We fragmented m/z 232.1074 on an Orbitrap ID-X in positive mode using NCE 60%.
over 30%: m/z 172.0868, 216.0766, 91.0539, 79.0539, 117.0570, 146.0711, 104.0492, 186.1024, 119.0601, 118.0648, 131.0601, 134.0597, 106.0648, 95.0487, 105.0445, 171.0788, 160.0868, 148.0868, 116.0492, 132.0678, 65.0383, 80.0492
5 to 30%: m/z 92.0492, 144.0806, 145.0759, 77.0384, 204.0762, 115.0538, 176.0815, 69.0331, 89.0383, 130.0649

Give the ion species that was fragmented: [M+H]+. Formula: C12H13N3O2. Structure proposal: Cc1nn(C)c2nc(C3CC3)cc(C(=O)O)c12.
